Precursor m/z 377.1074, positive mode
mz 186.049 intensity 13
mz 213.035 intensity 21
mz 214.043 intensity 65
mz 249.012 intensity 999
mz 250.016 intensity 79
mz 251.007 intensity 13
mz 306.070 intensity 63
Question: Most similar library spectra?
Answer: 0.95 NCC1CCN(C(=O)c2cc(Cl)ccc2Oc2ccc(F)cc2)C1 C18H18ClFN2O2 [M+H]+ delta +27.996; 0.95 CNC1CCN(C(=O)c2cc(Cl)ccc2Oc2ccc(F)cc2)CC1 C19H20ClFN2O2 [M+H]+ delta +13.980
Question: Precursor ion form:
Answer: [M+H]+
Question: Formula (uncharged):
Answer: C19H18ClFN2O3
Question: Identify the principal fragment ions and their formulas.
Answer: 306.070 C16H14ClFNO2+, 249.012 C13H7ClFO2+
Question: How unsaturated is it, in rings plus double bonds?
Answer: 11
Question: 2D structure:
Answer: CC1C(=O)NCCCN1C(=O)c1cc(Cl)ccc1Oc1ccc(F)cc1
Question: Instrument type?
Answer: Bruker timsTOF Pro 2
Question: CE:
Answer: 40 eV
Question: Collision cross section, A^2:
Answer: 187.1
